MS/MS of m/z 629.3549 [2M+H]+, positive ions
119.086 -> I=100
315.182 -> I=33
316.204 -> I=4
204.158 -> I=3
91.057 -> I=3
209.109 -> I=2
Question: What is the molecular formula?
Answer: C17H22N4O2
Question: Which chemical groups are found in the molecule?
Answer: amide, benzene ring
Question: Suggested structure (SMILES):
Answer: Cc1cc(C)cc(CN(C)C(=O)C2CCc3n[nH]c(=O)n3C2)c1
Question: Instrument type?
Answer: Bruker timsTOF Pro 2
Question: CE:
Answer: 60 eV
Question: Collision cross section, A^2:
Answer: 255.7
